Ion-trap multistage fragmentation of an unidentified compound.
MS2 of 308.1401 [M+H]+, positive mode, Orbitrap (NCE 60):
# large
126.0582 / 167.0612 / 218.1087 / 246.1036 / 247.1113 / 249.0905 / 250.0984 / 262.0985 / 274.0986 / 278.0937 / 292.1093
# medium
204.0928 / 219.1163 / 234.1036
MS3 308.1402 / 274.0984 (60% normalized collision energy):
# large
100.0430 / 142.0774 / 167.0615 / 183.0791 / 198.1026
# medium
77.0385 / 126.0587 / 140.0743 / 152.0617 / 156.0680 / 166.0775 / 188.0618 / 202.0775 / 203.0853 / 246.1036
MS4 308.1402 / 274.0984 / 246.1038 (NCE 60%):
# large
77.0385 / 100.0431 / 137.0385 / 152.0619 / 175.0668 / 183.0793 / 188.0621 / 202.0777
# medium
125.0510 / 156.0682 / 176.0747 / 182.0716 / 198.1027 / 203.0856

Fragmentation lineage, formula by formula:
C15H19FN3O3+, minus CH6O gives C14H13FN3O2+, minus CO gives C13H13FN3O+
Elemental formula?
C15H18FN3O3
Inferred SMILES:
CCc1ncnc(Nc2cc(OC)c(OC)c(OC)c2)c1F
